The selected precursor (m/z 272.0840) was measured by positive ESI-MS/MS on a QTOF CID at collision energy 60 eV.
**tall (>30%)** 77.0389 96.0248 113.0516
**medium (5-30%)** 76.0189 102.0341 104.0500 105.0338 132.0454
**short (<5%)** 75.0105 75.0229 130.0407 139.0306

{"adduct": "[M+H]+", "formula": "C14H10FN3O2", "smiles": "O=C(Cc1noc2ccccc12)Nc1ccc(F)cn1"}
